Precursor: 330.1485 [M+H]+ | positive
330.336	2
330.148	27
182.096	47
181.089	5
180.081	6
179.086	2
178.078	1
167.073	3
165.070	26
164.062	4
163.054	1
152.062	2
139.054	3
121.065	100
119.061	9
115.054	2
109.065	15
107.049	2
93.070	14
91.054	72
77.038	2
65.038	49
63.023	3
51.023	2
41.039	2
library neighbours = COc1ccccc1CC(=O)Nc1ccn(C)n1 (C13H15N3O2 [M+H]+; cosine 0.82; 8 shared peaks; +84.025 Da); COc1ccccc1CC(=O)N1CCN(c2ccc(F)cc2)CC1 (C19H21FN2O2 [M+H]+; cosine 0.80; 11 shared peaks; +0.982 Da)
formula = C22H19NO2
smiles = COc1ccccc1CC(=O)Nc1ccc2c(c1)Cc1ccccc1-2
instrument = Orbitrap ID-X, MSn scans merged into one pseudo-MS2
collision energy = stepped or merged NCE 20/30/40/60
